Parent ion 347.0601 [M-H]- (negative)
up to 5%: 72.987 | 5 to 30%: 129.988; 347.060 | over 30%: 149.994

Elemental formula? C13H12F4N4OS. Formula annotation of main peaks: 149.994 C3H2F2N3S-; 129.988 C3HFN3S-. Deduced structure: CCC(NC(=O)Nc1nnc(C(F)F)s1)c1cc(F)ccc1F. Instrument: Bruker timsTOF Pro 2. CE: 20/40/60 eV combined. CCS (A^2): 177.4.
